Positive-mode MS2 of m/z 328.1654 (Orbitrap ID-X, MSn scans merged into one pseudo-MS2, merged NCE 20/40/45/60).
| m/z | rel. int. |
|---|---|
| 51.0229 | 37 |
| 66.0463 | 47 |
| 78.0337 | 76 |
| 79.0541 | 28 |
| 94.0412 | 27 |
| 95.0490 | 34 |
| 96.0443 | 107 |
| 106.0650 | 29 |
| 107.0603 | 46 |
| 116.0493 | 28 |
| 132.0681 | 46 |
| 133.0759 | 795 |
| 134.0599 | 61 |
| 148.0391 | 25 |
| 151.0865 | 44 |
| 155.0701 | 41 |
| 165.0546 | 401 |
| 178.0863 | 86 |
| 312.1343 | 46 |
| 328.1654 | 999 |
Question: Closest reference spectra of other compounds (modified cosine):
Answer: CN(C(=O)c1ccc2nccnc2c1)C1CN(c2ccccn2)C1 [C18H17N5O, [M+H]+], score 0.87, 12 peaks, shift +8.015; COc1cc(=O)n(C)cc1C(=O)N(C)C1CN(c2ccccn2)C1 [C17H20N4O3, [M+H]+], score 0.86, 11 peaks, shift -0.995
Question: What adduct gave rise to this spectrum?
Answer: [M+H]+
Question: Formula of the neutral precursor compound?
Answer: C18H21N3O3
Question: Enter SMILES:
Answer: COc1ccc(C(=O)N(C)C2CN(c3ccccn3)C2)cc1OC
